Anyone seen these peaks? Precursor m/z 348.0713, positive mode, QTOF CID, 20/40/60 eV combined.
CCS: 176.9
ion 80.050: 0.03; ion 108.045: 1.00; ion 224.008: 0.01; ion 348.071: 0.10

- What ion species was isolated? [M+H]+
- Identify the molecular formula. C16H18BrN3O
- Annotate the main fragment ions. 108.045 C6H6NO+; 80.050 C5H6N+
- Translate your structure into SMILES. C1CC(NC(=O)c2cc[nH]c2C)CN1c1ccc(Br)cc1
